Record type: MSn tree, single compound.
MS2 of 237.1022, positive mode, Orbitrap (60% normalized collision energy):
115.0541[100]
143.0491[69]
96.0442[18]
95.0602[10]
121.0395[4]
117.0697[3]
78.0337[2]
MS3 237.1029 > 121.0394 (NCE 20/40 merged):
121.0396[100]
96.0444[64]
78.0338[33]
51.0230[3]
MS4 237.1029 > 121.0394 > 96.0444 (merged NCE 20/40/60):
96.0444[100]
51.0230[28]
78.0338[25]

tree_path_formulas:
C15H13N2O+ -(C9H8)-> C6H5N2O+
1. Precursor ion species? [M+H]+
2. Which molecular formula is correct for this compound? C15H12N2O
3. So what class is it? Imidazopyridines / Imidazopyridinones
4. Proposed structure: O=C1N=C2C=CC=CN2C12Cc1ccccc1C2
